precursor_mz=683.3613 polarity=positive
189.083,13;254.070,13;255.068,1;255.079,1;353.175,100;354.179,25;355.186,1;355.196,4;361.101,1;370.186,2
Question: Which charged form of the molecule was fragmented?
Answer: [2M+Na]+
Question: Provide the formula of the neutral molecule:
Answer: C18H23FN4O
Question: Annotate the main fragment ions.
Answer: 353.175 C18H23FN4NaO+; 254.070 C12H10FN3NaO+; 189.083 C11H10FN2+
Question: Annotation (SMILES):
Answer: n1c(C(NC(=O)N2CCCC(C)C2)c2ccc(F)cc2)ccn1C
Question: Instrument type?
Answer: Bruker timsTOF Pro 2
Question: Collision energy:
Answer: 60 eV
Question: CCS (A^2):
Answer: 265.8
